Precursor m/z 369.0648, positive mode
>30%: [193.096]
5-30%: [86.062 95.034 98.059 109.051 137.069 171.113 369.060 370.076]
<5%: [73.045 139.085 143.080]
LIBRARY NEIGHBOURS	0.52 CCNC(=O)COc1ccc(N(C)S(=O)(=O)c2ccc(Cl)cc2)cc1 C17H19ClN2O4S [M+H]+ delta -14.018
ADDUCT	[M+Na]+
FORMULA	C14H19ClN2O4S
FRAGMENTS	193.096 C8H14N2NaO2+; 171.113 C8H15N2O2+; 137.069 C5H10N2NaO+
SMILES	C(=O)(CCS(=O)(=O)c1ccccc1Cl)N(C)CC(=O)N(C)C
NAME	3-(2-chlorobenzenesulfonyl)-N-[(dimethylcarbamoyl)methyl]-N-methylpropanamide
INSTRUMENT	Bruker timsTOF Pro 2
COLLISION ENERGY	40 eV
CCS	176.8
